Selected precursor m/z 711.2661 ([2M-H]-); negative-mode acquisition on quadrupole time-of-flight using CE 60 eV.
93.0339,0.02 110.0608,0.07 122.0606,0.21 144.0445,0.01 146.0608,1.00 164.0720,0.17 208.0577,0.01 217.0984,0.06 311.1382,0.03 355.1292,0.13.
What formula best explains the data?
C19H20N2O5
Note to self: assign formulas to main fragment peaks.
355.1292 C19H19N2O5-, 164.0720 C9H10NO2-, 146.0608 C9H8NO-, 122.0606 C7H8NO-, 110.0608 C6H8NO-
What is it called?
2-methyl-5-{[3-(2-oxo-1,2,3,4-tetrahydroquinolin-1-yl)propanamido]methyl}furan-3-carboxylic acid
Q: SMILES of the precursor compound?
Cc1oc(CNC(=O)CCN2C(=O)CCc3ccccc32)cc1C(=O)O
